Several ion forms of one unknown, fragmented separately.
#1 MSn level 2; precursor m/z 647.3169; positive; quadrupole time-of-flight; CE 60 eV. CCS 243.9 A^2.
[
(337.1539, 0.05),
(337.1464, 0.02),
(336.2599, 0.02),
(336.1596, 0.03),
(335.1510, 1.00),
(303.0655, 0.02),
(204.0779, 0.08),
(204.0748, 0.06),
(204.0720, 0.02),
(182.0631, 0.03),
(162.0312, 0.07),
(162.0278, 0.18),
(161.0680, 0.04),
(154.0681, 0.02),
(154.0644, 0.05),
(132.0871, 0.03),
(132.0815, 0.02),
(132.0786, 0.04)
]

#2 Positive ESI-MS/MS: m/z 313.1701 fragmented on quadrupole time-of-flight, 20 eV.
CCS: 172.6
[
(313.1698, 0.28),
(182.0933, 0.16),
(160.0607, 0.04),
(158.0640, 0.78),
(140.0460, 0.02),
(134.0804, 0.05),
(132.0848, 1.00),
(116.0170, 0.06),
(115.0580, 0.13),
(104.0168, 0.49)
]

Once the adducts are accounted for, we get 312.1638 from 647.3169 as [2M+Na]+; 312.1628 from 313.1701 as [M+H]+.
- Formula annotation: C14H24N4O2S
- Exercise: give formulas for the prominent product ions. from the [2M+Na]+ precursor, 335.1510 C14H24N4NaO2S+, 204.0748 C8H11N3NaO2+, 162.0278 C5H5N3NaO2+, 161.0680 C7H10N2NaO+, 132.0786 C7H11NNa+
- Structure, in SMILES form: CC(C)c1noc(CCNC(=O)N2CCSCCC2C)n1
